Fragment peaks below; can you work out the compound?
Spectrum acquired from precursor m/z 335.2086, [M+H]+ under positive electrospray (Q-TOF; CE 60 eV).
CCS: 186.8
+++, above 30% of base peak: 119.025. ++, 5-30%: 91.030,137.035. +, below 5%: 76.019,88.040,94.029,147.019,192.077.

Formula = C17H26N4O3
Smiles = CC(C)CC1COCCN1C(=O)Nc1ccnc(C(=O)N(C)C)c1
